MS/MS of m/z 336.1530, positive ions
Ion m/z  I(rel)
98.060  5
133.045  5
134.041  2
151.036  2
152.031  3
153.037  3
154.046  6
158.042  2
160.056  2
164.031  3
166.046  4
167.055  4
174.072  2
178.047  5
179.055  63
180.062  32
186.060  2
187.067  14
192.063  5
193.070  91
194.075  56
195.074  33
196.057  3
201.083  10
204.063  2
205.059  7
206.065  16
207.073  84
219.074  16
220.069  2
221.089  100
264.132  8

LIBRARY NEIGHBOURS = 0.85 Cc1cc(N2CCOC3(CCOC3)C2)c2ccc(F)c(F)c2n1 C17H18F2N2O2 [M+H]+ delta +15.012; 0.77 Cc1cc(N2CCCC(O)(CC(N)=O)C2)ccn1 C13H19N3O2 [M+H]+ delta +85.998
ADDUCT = [M+H]+
CANDIDATE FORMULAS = C20H21N3S (+0.3 ppm), C17H19F2N3O2 (+3.6 ppm), C22H22ClN (+4.9 ppm), C14H23F2N3O2S (-6.5 ppm), C22H19F2N (-8.5 ppm); 43 CHNOPSFCl formulas within 10 ppm
FORMULA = C17H19F2N3O2
SMILES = Cc1cc(N2CCN(C(=O)C(C)O)CC2)c2ccc(F)c(F)c2n1
INSTRUMENT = Bruker timsTOF Pro 2
COLLISION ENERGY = 60 eV
CCS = 174.9
